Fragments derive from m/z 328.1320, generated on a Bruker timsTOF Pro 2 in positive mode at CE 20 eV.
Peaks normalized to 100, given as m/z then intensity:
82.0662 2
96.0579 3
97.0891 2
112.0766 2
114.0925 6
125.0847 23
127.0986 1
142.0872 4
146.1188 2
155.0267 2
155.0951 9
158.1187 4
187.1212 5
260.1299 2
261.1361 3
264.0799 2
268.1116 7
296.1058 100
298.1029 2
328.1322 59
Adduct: [M+H]+
Formula: C16H22ClNO4
Smiles: COCC1CC(OC)CN1C(=O)COc1ccc(Cl)cc1C
